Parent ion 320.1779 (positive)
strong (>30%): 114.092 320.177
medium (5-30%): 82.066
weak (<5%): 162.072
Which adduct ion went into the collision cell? [M+H]+. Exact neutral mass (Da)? 319.1696. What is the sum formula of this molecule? C17H22FN3O2. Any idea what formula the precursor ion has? C17H23FN3O2+. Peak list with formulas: 114.092 C6H12NO+, 82.066 C5H8N+. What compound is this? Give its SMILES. CN1CC(OC)CC1C(=O)NCCc1c[nH]c2cc(F)ccc12. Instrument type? Bruker timsTOF Pro 2. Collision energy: 20 eV. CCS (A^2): 171.8.
